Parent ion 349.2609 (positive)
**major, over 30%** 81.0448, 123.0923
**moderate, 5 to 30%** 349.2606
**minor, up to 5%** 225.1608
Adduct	[M+H]+
Formula	C19H32N4O2
Smiles	CC(C)n1cc(CN2CCCN(C(=O)CCC3CCCO3)CC2)cn1
Name	3-(oxolan-2-yl)-1-(4-{[1-(propan-2-yl)-1H-pyrazol-4-yl]methyl}-1,4-diazepan-1-yl)propan-1-one
Instrument	Bruker timsTOF Pro 2
Collision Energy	stepped 20/40/60 eV
Ccs	182.3
